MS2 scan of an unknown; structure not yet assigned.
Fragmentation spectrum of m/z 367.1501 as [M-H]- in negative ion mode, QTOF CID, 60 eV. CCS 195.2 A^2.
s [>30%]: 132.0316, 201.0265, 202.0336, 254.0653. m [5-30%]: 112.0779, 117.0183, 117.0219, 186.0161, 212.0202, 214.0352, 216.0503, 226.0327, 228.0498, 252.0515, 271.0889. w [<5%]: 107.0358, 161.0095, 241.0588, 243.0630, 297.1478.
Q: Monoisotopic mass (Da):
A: 368.1572
Q: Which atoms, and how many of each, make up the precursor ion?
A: C16H18F3N6O-
Q: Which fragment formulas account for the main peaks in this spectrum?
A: 254.0653 C10H7F3N5-, 252.0515 C10H5F3N5-, 226.0327 C8H3F3N5-, 216.0503 C7H5F3N5-, 214.0352 C7H3F3N5-, 212.0202 C7HF3N5-, 202.0336 C6H3F3N5-, 132.0316 C5H2N5-
Q: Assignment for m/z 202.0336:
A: C6H3F3N5-
Q: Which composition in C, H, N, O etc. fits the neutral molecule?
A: C16H19F3N6O
Q: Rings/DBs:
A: 9
Q: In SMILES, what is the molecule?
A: FC(F)(F)c1nc(NC2CCN(C(=O)C3CCCC3)C2)c2nc[nH]c2n1
